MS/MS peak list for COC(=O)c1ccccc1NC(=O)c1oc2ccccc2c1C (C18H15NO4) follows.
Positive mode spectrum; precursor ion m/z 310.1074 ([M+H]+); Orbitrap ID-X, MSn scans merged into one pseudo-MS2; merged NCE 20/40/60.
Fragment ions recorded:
ABUNDANT (over 30%): m/z 310.1075 294.0761
LESS ABUNDANT (5 to 30%): m/z 266.0812 264.0656 238.0863 236.0706 208.0758
LOW ABUNDANCE (up to 5%): m/z 293.0685 277.0735 265.0736 237.0786 220.0757 210.0914 180.0808
